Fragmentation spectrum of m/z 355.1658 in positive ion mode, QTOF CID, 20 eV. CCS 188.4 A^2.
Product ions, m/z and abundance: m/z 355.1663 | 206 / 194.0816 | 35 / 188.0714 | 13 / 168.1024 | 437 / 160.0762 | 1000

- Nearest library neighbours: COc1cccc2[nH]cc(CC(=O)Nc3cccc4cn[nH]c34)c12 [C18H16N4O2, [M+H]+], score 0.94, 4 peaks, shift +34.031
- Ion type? [M+H]+
- Candidate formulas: C13H28ClN4O3P (-0.7 ppm), C20H22N2O4 (+1.6 ppm), C13H19F5N6 (-1.7 ppm), C18H27O5P (-3.1 ppm), C18H21F3N2O2 (+8.5 ppm); 66 CHNOPSFCl formulas within 10 ppm
- Determine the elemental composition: C20H22N2O4
- The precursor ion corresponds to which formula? C20H23N2O4+
- Precursor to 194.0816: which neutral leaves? C10H11NO
- Structure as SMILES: COc1cc(OC)cc(N(C)C(=O)Cc2c[nH]c3ccc(OC)cc23)c1
